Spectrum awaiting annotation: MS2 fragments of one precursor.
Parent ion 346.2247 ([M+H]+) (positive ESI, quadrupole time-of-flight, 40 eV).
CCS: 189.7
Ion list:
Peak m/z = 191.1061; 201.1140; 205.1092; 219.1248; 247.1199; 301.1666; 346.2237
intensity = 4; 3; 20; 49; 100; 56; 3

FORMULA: C18H27N5O2
NAME: (3R,5R)-5-[(dimethylamino)methyl]-1-(6-{5-oxa-2-azaspiro[3.5]non-7-en-2-yl}pyrimidin-4-yl)pyrrolidin-3-ol
SMILES: CN(C)CC1CC(O)CN1c1cc(N2CC3(CC=CCO3)C2)ncn1
